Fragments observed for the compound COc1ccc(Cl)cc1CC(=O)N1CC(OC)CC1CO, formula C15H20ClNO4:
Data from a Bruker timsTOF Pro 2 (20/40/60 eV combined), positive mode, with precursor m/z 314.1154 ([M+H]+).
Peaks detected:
82.0657 (156), 89.0390 (125), 114.0919 (264), 125.0158 (859), 132.1025 (999), 155.0266 (676), 296.1049 (166), 314.1155 (711)
